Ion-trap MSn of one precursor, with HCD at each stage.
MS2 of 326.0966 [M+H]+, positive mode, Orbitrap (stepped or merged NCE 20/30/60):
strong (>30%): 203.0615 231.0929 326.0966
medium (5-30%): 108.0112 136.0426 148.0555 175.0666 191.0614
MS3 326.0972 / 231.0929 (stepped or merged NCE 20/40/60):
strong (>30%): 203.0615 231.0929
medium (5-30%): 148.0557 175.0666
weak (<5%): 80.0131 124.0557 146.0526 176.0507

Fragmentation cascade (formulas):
C14H17FN3O3S+, minus CH5NO2S gives C13H12FN2O+
Suggest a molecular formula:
C14H16FN3O3S
SMILES:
c1cc(-c2ccc(=O)n(CCCNS(C)(=O)=O)n2)ccc1F
